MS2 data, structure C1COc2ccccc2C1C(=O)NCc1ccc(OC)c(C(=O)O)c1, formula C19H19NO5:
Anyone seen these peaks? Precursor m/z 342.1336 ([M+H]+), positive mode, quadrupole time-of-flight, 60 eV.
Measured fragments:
**dominant, >30%** 77.0393, 105.0341, 133.0290
**intermediate, 5-30%** 105.0707, 133.0657, 165.0554
**minor, <5%** 79.0549, 91.0547
